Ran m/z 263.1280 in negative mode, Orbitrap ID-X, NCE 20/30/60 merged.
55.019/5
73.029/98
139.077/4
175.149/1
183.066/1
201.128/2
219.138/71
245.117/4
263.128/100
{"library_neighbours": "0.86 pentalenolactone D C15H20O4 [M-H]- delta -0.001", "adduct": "[M-H]-", "formula": "C15H20O4", "fragments": "219.138 C14H19O2-, 73.029 C3H5O2-, 55.019 C3H3O-", "neutral_losses": "CO2 (carbon dioxide) to 219.138", "class": "Prenol lipids / Terpene lactones", "smiles": "CC1=CC2OC(=O)C(C)C2CCC(C(=O)O)=CCC1"}
